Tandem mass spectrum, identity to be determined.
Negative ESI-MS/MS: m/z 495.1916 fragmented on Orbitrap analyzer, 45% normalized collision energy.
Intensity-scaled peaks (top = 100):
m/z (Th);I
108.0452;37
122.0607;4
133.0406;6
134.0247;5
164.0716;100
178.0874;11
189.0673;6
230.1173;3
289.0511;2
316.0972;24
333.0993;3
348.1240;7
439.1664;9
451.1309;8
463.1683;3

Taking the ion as [M-H]-, the neutral mass is 495.1916 + 1.0073 = 496.1989 Da.
With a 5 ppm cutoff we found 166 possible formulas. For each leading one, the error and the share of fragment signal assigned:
C24H29N6O4P +0.2 ppm, 99%
C25H29ClN6O3 -0.2 ppm, 97%
C16H31ClFN10O3P -0.4 ppm, 99%
C20H34FN2O9P +0.6 ppm, 97%
C17H31Cl2FN10O2 -0.8 ppm, 99%
NOTE: C25H29ClN6O3 and C24H29N6O4P tie on coverage -> reporting C25H29ClN6O3 (-0.2 ppm, RDBE 14)
Fragment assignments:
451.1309 C22H20ClN6O3-, loss of C3H8
439.1664 C22H24ClN6O2-, loss of C3H4O
316.0972 C15H15ClN5O-, loss of C10H13NO2
164.0716 C9H10NO2-, loss of C16H18ClN5O
108.0452 C6H6NO-, loss of C19H22ClN5O2
Substructures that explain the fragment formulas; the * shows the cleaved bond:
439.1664 *Nc1cccc(Oc2nc(Nc3ccc(N4CCN(C)CC4)cc3OC)ncc2Cl)c1
164.0716 *Oc1cccc(NC(=O)CC)c1
108.0452 *Nc1cccc(O*)c1
In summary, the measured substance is CCC(=O)Nc1cccc(Oc2nc(Nc3ccc(N4CCN(C)CC4)cc3OC)ncc2Cl)c1, of composition C25H29ClN6O3.
